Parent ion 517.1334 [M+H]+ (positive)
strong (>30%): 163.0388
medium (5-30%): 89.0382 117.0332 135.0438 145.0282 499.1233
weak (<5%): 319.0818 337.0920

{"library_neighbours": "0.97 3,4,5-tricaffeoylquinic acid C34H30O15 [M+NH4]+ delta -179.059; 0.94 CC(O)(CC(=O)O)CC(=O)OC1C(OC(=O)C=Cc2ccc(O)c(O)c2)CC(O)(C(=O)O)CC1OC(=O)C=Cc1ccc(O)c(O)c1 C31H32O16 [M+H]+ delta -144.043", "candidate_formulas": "C15H27ClF5N6O2PS (-0.2 ppm), C25H24O12 (-1.3 ppm), C17H32Cl2F2N2O7S (-2.7 ppm); 282 CHNOPSFCl formulas within 5 ppm", "formula": "C25H24O12", "diagnostic_ions": "163.0388 = caffeoyl acylium", "np_class": "Shikimates and Phenylpropanoids; Phenylpropanoids (C6-C3)", "name": "1,4-Dicaffeoylquinic acid", "smiles": "O=C(C=Cc1ccc(O)c(O)c1)OC1C(O)CC(OC(=O)C=Cc2ccc(O)c(O)c2)(C(=O)O)CC1O", "main_family": "Asteraceae", "instrument": "Orbitrap ID-X", "collision_energy": "NCE 15/20/60 merged"}
